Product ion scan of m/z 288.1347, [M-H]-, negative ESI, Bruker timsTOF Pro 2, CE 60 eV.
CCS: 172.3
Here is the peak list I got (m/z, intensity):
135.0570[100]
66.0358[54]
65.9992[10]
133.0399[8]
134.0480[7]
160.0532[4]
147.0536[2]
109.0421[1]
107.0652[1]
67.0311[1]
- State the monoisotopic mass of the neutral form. 289.1426
- Write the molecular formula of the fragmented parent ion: C15H18N3O3-
- Major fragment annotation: 135.0570 C7H7N2O-, 134.0480 C7H6N2O-, 133.0399 C7H5N2O-, 66.0358 C4H4N-, 65.9992 C3NO-
- Candidate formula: C15H19N3O3
- Assigned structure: O=C(c1cc(=O)[nH]c(C2CC2)n1)N1CCOCC1C1CC1
